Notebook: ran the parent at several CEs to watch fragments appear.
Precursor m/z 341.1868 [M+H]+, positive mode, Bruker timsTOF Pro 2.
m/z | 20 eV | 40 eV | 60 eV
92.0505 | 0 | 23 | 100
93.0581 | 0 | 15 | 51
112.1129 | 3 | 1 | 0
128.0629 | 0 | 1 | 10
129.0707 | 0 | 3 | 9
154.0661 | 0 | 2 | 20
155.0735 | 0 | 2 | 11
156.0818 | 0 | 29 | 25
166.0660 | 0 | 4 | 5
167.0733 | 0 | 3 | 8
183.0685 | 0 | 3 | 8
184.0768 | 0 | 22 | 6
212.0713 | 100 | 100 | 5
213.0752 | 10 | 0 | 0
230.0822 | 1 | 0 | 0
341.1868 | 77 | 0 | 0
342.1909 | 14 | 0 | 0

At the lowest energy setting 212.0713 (C13H10NO2+) is the base peak; at the highest, 92.0505 (C6H6N+) is.
- Product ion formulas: 212.0713 C13H10NO2+; 184.0768 C12H10NO+; 156.0818 C11H10N+; 155.0735 C11H9N+; 154.0661 C11H8N+; 93.0581 C6H7N+; 92.0505 C6H6N+
- Elemental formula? C20H24N2O3
- Give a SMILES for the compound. CC1CC(CO)CCN1C(=O)c1cccc(OCc2cccnc2)c1
